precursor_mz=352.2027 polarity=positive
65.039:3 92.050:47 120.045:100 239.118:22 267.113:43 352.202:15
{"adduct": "[M+H]+", "candidate_formulas": "C16H28F3N3S (-0.5 ppm), C15H31Cl2N5 (-0.6 ppm), C21H25N3O2 (+2.1 ppm), C13H30ClN7S (-5.0 ppm); 32 CHNOPSFCl formulas within 10 ppm", "formula": "C21H25N3O2", "fragments": "267.113 C16H15N2O2+, 239.118 C15H15N2O+, 120.045 C7H6NO+, 92.050 C6H6N+", "neutral_losses": "C5H11N (piperidine) to 267.113", "smiles": "Cc1ccc(N(CC(=O)N2CCCCC2)C(=O)c2ccc(C)nc2)cc1", "instrument": "Bruker timsTOF Pro 2", "collision_energy": "stepped 20/40/60 eV", "ccs": "192.6"}
